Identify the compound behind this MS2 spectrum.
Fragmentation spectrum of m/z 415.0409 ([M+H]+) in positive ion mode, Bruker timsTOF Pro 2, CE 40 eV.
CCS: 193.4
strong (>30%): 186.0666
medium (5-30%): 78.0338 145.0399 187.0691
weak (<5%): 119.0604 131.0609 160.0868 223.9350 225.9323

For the [M+H]+ case the neutral comes to 415.0409 - 1.0073 = 414.0336 Da.
Allowing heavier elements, C18H15BrN4O3 fits at +2.1 ppm (RDBE 13).
Product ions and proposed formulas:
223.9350 C8H3BrNO2+, loss of C10H13N3O
186.0666 C10H8N3O+, loss of C8H8BrNO2
78.0338 C5H4N+, loss of C13H12BrN3O3
It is methyl 5-bromo-2-[5-methyl-1-(pyridin-2-yl)-1H-pyrazole-4-amido]benzoate, C18H15BrN4O3; SMILES string COC(=O)c1cc(Br)ccc1NC(=O)c1cnn(-c2ccccn2)c1C.
